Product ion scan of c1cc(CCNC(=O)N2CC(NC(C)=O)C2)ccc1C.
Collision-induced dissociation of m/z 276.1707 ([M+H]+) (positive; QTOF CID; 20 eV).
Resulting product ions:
major: m/z 115.087 141.066
moderate: m/z 119.085
minor: m/z 235.144 276.171
